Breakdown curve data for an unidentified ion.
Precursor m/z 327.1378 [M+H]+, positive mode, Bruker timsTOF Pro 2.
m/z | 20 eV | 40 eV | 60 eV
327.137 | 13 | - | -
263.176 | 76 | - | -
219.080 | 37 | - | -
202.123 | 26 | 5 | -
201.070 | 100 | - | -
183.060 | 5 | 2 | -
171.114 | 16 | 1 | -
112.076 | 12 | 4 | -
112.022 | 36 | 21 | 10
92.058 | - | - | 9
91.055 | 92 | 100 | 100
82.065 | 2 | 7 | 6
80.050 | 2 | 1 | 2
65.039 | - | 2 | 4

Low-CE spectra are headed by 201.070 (C8H13N2O2S+); high-CE spectra are headed by 91.055 (C7H7+).
fragments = 219.080 C8H15N2O3S+; 201.070 C8H13N2O2S+; 171.114 C8H15N2O2+; 112.076 C6H10NO+; 112.022 C5H6NS+; 91.055 C7H7+
formula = C15H22N2O4S
smiles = O=C(NCCO)C1CCN(S(=O)(=O)Cc2ccccc2)CC1
